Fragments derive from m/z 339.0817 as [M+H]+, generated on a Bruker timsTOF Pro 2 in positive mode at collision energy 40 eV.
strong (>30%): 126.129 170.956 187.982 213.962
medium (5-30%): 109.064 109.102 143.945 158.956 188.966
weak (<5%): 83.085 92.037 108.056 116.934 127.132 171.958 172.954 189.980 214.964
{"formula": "C14H19BrN4O", "smiles": "O=C(NCc1ncc(Br)cn1)NC1CC12CCCCC2", "name": "1-[(5-bromopyrimidin-2-yl)methyl]-3-{spiro[2.5]octan-1-yl}urea"}
